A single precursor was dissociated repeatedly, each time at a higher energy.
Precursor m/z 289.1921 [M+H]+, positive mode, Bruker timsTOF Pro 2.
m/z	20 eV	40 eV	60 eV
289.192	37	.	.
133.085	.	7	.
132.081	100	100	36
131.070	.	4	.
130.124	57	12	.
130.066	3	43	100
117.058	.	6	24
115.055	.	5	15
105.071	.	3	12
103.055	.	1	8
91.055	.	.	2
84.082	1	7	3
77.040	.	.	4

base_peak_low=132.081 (C9H10N+); base_peak_high=130.066 (C9H8N+)
{"fragments": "132.081 C9H10N+; 130.124 C7H16NO+; 130.066 C9H8N+; 117.058 C8H7N+; 115.055 C9H7+; 105.071 C8H9+", "formula": "C17H24N2O2", "smiles": "CCOCC1CCN(C(=O)C2Cc3ccccc3CN2)C1"}
